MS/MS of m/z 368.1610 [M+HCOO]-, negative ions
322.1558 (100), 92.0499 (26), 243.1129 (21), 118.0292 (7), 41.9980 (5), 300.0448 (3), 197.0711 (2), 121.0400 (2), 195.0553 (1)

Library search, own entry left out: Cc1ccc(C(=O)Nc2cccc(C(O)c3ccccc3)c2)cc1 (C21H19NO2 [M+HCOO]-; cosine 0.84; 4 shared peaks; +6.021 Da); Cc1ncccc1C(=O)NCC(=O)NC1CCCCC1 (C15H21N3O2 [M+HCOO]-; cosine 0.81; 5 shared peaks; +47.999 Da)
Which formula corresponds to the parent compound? C19H21N3O2
Determine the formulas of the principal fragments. 322.1558 C19H20N3O2-; 243.1129 C14H15N2O2-; 118.0292 C7H4NO-; 92.0499 C6H6N-; 41.9980 CNO-
Can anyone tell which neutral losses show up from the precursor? CH2O2 (formic acid from the adduct) to 322.1558
Marker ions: 41.9980 = cyanate
Identify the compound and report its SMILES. O=C(Nc1cccc(C(=O)NC2CCCCC2)c1)c1cccnc1
MS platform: Orbitrap ID-X
Collision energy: stepped or merged NCE 15/20/60
